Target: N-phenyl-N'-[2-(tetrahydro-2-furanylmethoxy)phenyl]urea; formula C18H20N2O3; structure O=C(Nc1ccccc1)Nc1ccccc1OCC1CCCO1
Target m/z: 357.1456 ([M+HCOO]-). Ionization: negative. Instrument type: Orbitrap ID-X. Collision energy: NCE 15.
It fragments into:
**low abundance (0-5%)** 108.045
**less abundant (5-30%)** 44.998	92.050
**abundant (30-100%)** 192.102	311.139
